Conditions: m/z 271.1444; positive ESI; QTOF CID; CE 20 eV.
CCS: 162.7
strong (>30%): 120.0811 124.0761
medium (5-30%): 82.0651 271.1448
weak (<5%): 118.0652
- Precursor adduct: [M+H-H2O]+
- Candidate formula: C16H20N2O3
- Please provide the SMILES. c1(C)onc(C)c1C(C)C(=O)NCc1ccccc1CO
